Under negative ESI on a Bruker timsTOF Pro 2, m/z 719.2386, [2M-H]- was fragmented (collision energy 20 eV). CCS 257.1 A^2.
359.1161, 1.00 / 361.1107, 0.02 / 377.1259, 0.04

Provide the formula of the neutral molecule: C19H21ClN2O3.
